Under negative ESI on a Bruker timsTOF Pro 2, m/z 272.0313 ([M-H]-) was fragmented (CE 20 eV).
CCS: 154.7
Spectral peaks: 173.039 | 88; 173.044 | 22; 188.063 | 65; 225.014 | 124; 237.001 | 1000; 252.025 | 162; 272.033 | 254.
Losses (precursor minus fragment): FH (hydrogen fluoride) to 252.025
What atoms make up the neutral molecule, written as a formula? C10H9F2N3O2S
Give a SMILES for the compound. S(=O)(=O)(Nc1ccn(C)n1)c1ccc(F)cc1F
